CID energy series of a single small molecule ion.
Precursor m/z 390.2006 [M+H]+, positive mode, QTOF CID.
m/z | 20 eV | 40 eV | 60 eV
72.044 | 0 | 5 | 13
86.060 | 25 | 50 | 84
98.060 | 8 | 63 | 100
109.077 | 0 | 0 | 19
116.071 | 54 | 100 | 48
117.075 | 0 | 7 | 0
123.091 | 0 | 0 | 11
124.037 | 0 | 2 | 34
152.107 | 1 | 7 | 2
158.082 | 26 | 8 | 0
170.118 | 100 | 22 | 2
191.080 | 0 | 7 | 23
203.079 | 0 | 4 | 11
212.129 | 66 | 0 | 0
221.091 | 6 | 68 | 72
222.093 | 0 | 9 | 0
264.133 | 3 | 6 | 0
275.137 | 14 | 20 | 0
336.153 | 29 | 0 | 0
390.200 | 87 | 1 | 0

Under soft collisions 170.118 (C9H16NO2+) leads; under hard collisions 98.060 (C5H8NO+) leads.
{"fragments": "336.153 C14H21F3N3O3+; 221.091 C9H12F3N2O+; 212.129 C11H18NO3+; 203.079 C9H10F3N2+; 191.080 C8H10F3N2+; 170.118 C9H16NO2+; 158.082 C7H12NO3+; 123.091 C7H11N2+", "formula": "C18H26F3N3O3", "smiles": "Cc1nn(CC(F)(F)F)c(C)c1C1COCCN1C(=O)CCOCC1CC1"}
